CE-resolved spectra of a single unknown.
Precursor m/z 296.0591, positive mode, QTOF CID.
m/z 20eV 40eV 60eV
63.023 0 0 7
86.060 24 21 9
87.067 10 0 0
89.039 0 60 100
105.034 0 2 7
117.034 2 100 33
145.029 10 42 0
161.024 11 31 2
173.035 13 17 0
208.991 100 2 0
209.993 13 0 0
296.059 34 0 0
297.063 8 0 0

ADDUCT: [M+H]+
FORMULA: C13H13NO5S
SMILES: O=c1ccc2cc(S(=O)(=O)N3CCOCC3)ccc2o1
